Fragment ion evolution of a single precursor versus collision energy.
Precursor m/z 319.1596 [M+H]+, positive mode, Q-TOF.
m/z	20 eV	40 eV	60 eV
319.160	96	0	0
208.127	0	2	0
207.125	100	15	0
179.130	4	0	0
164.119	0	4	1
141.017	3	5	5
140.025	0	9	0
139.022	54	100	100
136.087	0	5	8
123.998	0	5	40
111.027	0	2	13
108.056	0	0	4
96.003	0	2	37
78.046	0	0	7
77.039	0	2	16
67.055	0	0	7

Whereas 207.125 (C10H15N4O+) is the most intense fragment under gentle conditions, 139.022 (C7H7OS+) prevails under harsh ones.
- Product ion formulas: 207.125 C10H15N4O+; 139.022 C7H7OS+; 111.027 C6H7S+; 96.003 C5H4S+
- Which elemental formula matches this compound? C16H22N4OS
- What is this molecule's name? 4-(4-ethyl-4H-1,2,4-triazol-3-yl)-1-(5-ethylthiophene-2-carbonyl)piperidine
- Write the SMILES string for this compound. c1cc(C(=O)N2CCC(c3nncn3CC)CC2)sc1CC
